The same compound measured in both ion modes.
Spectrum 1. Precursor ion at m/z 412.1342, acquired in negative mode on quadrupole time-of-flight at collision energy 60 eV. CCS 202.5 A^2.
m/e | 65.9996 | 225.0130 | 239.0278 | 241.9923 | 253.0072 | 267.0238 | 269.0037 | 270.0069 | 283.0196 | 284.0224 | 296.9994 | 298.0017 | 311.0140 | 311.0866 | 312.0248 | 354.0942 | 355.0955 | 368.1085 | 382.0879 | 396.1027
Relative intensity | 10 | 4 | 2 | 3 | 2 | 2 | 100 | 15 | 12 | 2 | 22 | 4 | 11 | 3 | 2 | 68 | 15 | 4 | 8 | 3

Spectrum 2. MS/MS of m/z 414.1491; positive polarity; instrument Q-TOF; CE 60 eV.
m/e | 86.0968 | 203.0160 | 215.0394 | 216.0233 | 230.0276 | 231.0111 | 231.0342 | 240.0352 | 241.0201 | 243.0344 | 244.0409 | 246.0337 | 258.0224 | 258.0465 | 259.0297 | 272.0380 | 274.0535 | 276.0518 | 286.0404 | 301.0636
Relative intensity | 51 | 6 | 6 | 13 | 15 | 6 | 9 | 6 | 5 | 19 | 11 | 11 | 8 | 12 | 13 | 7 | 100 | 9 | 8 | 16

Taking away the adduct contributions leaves 413.1415 from 412.1342 as [M-H]-, 413.1418 from 414.1491 as [M+H]+.
FORMULA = C21H23N3O4S
FRAGMENTS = from the [M+H]+ precursor, 301.0636 C15H13N2O3S+, 272.0380 C14H10NO3S+, 258.0224 C13H8NO3S+, 216.0233 C10H6N3OS+, 86.0968 C5H12N+
SMILES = COc1ccc(-c2csc3nc(CC(=O)N4CCCCC4)[nH]c(=O)c23)cc1OC
